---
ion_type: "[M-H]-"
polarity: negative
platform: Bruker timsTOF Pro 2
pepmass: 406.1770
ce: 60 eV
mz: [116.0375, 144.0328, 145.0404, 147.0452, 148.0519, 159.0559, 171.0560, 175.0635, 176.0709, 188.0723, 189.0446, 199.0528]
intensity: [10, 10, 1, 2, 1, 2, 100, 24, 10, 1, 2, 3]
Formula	C23H25N3O4
Precursor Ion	C23H24N3O4-
Fragments	199.0528 C11H7N2O2-; 176.0709 C10H10NO2-; 175.0635 C10H9NO2-; 171.0560 C10H7N2O-; 144.0328 C8H4N2O-
Smiles	C1(c2ccc(OC)c(OC)c2)CCCN1C(=O)CCc1nc(=O)c2ccccc2[nH]1
Name	2-{3-[2-(3,4-dimethoxyphenyl)pyrrolidin-1-yl]-3-oxopropyl}-3,4-dihydroquinazolin-4-one
